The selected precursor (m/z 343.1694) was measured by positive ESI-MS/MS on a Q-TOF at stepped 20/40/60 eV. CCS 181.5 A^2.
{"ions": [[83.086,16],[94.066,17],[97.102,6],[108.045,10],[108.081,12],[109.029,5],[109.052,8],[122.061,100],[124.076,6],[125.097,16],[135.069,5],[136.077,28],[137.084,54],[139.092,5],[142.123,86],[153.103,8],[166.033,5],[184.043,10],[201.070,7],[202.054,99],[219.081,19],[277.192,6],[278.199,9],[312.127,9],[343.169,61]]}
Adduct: [M+H]+
Neutral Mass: 342.1613
Precursor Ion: C16H27N2O4S+
Formula: C16H26N2O4S
Rdbe: 5
Groups: amide
Smiles: CNC(=O)C1CCS(=O)(=O)C12CN(C(=O)CC(C)(C)C1CC1)C2
